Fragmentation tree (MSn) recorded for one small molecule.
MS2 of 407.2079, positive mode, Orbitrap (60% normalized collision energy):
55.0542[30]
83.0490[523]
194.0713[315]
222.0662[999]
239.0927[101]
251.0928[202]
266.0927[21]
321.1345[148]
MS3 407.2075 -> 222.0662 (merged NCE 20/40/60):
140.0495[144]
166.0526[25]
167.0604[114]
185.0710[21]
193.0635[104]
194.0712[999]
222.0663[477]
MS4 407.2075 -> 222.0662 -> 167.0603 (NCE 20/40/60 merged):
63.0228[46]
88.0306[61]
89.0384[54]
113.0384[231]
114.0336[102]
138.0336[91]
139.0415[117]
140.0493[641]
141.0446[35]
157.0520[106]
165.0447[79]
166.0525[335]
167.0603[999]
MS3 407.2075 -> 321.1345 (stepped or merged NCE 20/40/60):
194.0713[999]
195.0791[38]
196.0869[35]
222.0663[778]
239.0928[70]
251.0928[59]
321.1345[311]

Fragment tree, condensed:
C23H27N4O3+ -(C10H19NO2)-> C13H8N3O+ -(C2HNO)-> C11H7N2+
C23H27N4O3+ -(C5H10O)-> C18H17N4O2+
Adduct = [M+H]+
Formula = C23H26N4O3
Class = Organoheterocyclic compounds / Piperidines
Smiles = CC(C)n1c(-c2cccc(C(=O)N3CCC4(CC3)OCCO4)c2)nc2cccnc21
